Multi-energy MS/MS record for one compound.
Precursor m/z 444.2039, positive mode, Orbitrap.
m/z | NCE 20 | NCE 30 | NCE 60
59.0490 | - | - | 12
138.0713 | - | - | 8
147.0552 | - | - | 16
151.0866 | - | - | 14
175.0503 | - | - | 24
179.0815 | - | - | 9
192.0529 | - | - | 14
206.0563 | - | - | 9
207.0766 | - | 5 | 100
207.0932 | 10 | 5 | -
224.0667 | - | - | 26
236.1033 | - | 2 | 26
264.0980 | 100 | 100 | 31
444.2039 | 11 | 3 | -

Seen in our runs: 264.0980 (C12H14N3O4+) tops the low-energy scan, 207.0766 (C10H11N2O3+) tops the high-energy scan.
ADDUCT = [M+H]+
FRAGMENTS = 264.0980 C12H14N3O4+; 236.1033 C11H14N3O3+; 207.0766 C10H11N2O3+; 175.0503 C9H7N2O2+; 59.0490 C3H7O+
FORMULA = C22H26FN5O4
SMILES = COCCn1c(C(=O)N2CCN(c3ccccc3F)CC2)cc2c(=O)n(C)c(=O)n(C)c21
